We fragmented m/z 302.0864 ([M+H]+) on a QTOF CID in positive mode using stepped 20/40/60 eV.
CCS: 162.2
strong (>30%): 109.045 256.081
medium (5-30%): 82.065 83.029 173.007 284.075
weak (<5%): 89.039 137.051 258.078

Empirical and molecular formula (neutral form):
C13H16FNO4S
Structural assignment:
Cc1cc(F)cc(S(=O)(=O)N2CC(C)C(C(=O)O)C2)c1
Known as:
rac-(3R,4R)-1-(3-fluoro-5-methylbenzenesulfonyl)-4-methylpyrrolidine-3-carboxylic acid
